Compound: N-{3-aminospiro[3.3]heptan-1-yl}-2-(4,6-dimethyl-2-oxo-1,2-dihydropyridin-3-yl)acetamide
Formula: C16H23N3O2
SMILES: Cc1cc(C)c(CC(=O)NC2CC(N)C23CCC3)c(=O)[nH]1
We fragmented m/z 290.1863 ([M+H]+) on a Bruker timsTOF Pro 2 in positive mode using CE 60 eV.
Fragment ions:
(136.076, 999) [C8H10NO+] / (108.081, 470) [C7H10N+] / (93.058, 265) [C6H7N+] / (91.055, 57) [C7H7+] / (107.073, 50) [C7H9N+] / (92.050, 40) [C6H6N+] / (80.050, 34) [C5H6N+] / (77.039, 32) [C6H5+] / (106.066, 27) [C7H8N+]
Ion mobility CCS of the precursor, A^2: 173.0
